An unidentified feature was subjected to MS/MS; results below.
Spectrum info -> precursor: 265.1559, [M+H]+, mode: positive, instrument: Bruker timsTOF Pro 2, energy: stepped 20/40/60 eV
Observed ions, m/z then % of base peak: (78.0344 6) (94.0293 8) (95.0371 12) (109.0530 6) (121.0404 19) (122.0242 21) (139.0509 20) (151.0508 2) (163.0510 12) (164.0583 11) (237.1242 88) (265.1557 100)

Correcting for [M+H]+, the parent compound comes out at 265.1559 - 1.0073 = 264.1486 Da.
Neutral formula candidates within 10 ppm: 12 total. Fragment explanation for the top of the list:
C7H20N8OS +2.1 ppm, 9%
C14H20N2O3 +4.7 ppm, 95%
C12H22F2N2S +5.5 ppm, 43%
C9H21ClN6O +7.9 ppm, 25%
C8H21N6O2P +8.6 ppm, 21%
No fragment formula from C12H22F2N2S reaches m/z 122.0242, yet C14H20N2O3 explains it as C6H4NO2+.
In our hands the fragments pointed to C14H20N2O3: +4.7 ppm, RDBE 6.
Interpretation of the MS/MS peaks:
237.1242 C12H17N2O3+, loss of ethylene (C2H4)
164.0583 C8H8N2O2+, loss of C6H13O
163.0510 C8H7N2O2+, loss of C6H14O
139.0509 C6H7N2O2+, loss of C8H14O
122.0242 C6H4NO2+, loss of C8H17NO
121.0404 C6H5N2O+, loss of C8H16O2
109.0530 C6H7NO+, loss of C8H14NO2
95.0371 C5H5NO+, loss of C9H16NO2
94.0293 C5H4NO+, loss of C9H17NO2
Putative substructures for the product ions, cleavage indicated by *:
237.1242 *Oc1cc(C(=O)NC2COCC2(C)C)ccn1
164.0583 *NC(=O)c1ccnc(OCC)c1
163.0510 *NC(=O)c1ccnc(OCC)c1
139.0509 *NC(=O)c1ccnc(O*)c1
Compound: N-(4,4-dimethyloxolan-3-yl)-2-ethoxypyridine-4-carboxamide. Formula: C14H20N2O3. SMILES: CCOc1cc(C(=O)NC2COCC2(C)C)ccn1.
